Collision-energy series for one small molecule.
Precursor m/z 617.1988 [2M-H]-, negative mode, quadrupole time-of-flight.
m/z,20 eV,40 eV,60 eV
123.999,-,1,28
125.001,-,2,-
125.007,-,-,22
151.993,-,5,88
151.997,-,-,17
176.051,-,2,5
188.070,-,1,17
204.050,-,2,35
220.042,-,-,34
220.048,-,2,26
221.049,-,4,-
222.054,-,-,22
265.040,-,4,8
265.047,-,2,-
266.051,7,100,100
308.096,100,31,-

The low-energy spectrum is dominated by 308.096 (C15H18NO4S-), the high-energy spectrum by 266.051 (C12H12NO4S-).
- Annotated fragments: 308.096 C15H18NO4S-; 266.051 C12H12NO4S-; 204.050 C11H10NOS-; 188.070 C11H10NO2-; 151.993 C7H4O2S-; 125.007 C6H5OS-; 123.999 C6H4OS-
- From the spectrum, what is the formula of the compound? C15H19NO4S
- Putative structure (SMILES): CC(C)S(=O)c1ccc(C(=O)N2CCCC2C(=O)O)cc1
